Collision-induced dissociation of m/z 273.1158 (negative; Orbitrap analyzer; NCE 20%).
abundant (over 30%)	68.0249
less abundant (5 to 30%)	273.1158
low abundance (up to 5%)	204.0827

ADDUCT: [M-H]-
NEUTRAL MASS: 274.1230
FORMULA: C14H15FN4O
FRAGMENTS: 68.0249 C2H2N3-
RDBE: 9
GROUPS: amide; benzene ring; aryl fluoride
SMILES: c1(F)ccc(C(=O)NC2CC(n3cncn3)C2)cc1C
